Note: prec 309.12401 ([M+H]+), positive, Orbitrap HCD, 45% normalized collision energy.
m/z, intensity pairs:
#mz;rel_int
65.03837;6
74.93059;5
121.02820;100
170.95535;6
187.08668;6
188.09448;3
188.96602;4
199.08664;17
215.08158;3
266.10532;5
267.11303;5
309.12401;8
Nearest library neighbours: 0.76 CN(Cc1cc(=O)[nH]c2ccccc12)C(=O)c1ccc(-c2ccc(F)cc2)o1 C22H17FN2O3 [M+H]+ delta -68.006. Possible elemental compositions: C13H19F3N2OS (-0.9 ppm), C12H22Cl2N4O (-1.1 ppm), C18H16N2O3 (+2.1 ppm), C10H20F4N2O2S (-4.6 ppm); 24 CHNOPSFCl formulas within 5 ppm. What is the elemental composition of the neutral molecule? C18H16N2O3. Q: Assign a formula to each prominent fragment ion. 267.11303 C16H15N2O2+; 199.08664 C12H11N2O+; 187.08668 C11H11N2O+; 121.02820 C7H5O2+; 65.03837 C5H5+. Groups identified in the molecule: ketone; methoxy; benzene ring; furan; pyrazole. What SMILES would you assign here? COc1ccc(-n2ncc3c2CC(c2ccco2)CC3=O)cc1.
